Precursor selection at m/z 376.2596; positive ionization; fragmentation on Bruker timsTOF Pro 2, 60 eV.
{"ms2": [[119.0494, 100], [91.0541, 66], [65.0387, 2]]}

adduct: [M+H]+
neutral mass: 375.2522
candidate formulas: C21H33N3O3 (+0.4 ppm), C14H33N9OS (-1.5 ppm), C14H30FN9O2 (+4.5 ppm), C17H37N5S2 (+8.8 ppm), C16H31F2N7O (-9.3 ppm); 21 CHNOPSFCl formulas within 10 ppm
formula: C21H33N3O3
fragments: 119.0494 C8H7O+; 91.0541 C7H7+
groups: amide; methoxy; urea; benzene ring; piperidine
smiles: COC(CNC(=O)NC1CCN(C(=O)c2ccc(C)cc2)CC1)C(C)(C)C
name: 3-(2-methoxy-3,3-dimethylbutyl)-1-[1-(4-methylbenzoyl)piperidin-4-yl]urea
